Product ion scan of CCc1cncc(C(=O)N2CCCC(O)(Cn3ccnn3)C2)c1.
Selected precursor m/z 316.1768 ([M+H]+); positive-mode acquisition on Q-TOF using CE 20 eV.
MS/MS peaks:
m/z 96.0813[5] = C6H10N+ | 106.0656[6] = C7H8N+ | 134.0607[82] = C8H8NO+ | 217.1343[9] = C13H17N2O+ | 229.1342[8] = C14H17N2O+ | 233.1288[3] = C13H17N2O2+ | 247.1447[5] = C14H19N2O2+ | 288.1711[3] | 316.1774[100] = C16H22N5O2+.
